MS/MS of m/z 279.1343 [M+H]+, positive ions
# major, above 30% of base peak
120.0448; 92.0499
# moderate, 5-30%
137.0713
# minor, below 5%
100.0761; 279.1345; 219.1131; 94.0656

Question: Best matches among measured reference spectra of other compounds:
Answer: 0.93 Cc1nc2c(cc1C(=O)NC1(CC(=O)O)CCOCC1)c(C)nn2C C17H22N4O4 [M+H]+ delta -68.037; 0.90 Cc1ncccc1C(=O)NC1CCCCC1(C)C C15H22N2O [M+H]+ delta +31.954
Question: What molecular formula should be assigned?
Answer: C14H18N2O4
Question: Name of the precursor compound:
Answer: 2-[4-(4-methylpyridine-3-amido)oxan-4-yl]acetic acid
Question: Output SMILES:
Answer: Cc1ccncc1C(=O)NC1(CC(=O)O)CCOCC1
Question: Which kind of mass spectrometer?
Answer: Bruker timsTOF Pro 2
Question: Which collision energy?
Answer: 40 eV
Question: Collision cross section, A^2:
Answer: 166.2
